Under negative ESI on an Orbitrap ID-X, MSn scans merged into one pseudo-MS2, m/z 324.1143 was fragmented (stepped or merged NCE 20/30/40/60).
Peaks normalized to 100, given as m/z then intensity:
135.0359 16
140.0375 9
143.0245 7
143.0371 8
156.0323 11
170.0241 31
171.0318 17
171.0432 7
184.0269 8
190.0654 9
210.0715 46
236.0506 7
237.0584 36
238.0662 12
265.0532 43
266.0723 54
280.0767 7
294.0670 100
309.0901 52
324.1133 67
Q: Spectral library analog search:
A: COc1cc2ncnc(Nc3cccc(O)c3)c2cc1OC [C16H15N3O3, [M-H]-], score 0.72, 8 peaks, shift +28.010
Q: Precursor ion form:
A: [M-H]-
Q: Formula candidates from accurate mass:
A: C14H25Cl2NO3 (+1.3 ppm), C8H14F3N9O2 (-2.1 ppm), C18H16FN3O2 (-3.3 ppm); 25 CHNOPSFCl formulas within 5 ppm
Q: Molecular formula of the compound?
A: C18H16FN3O2
Q: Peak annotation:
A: 309.0901 C17H12FN3O2-; 294.0670 C16H9FN3O2-; 140.0375 C9H4N2-
Q: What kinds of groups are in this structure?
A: methoxy; aniline nitrogen; benzene ring; pyrazole; aryl fluoride
Q: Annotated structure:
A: COc1cc2c(cc1OC)-c1[nH]nc(Nc3cccc(F)c3)c1C2
